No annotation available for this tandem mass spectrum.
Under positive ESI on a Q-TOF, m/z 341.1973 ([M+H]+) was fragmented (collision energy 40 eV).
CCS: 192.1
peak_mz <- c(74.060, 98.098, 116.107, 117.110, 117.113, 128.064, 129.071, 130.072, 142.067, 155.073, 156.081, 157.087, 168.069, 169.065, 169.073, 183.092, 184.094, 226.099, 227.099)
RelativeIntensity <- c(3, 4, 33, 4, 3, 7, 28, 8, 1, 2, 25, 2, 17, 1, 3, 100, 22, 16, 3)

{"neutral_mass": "340.1899", "precursor_ion": "C19H25N4O2+", "fragments": "226.099 C13H12N3O+; 183.092 C12H11N2+; 168.069 C11H8N2+; 116.107 C6H14NO+; 98.098 C6H12N+", "formula": "C19H24N4O2", "rdbe": "10", "groups": "urea, benzene ring, morpholine, pyrimidine", "smiles": "CC(NC(=O)N1CCOC(C)C1C)c1ccc(-c2cncnc2)cc1"}
